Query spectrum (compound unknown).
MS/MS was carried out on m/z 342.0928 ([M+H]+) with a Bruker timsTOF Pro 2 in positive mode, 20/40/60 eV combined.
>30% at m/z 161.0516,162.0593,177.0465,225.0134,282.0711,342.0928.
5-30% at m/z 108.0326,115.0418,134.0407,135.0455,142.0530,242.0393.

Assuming [M+H]+, what neutral mass results? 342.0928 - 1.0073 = 341.0855 Da.
10 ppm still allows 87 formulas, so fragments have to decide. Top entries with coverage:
C13H14F2N5O2P +0.6 ppm, 100%
C16H20ClNO3S +0.8 ppm, 100%
C9H11F4N7O3 -1.3 ppm, 95%
C15H20NO4PS +1.3 ppm, 100%
C14H16FN3O4S +2.8 ppm, 100%
Both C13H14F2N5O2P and C14H16FN3O4S rationalize the MS/MS pattern to the same extent, and the correct formula is C14H16FN3O4S (+2.8 ppm, RDBE 8).
Annotated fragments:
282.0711 C12H13FN3O2S+, loss of C2H4O2
242.0393 C9H9FN3O2S+, loss of C5H8O2
225.0134 C9H6FN2O2S+, loss of C5H11NO2
161.0516 C9H6FN2+, loss of C5H11NO4S
Bond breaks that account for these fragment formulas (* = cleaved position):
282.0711 *C(C)(C)NS(=O)(=O)c1ccc(-n2cccn2)c(F)c1
242.0393 *NS(=O)(=O)c1ccc(-n2cccn2)c(F)c1
225.0134 *S(=O)(=O)c1ccc(-n2cccn2)c(F)c1
161.0516 *c1ccc(-n2cccn2)c(F)c1
Hit: methyl 2-[3-fluoro-4-(1H-pyrazol-1-yl)benzenesulfonamido]-2-methylpropanoate, C14H16FN3O4S, COC(=O)C(C)(C)NS(=O)(=O)c1ccc(-n2cccn2)c(F)c1
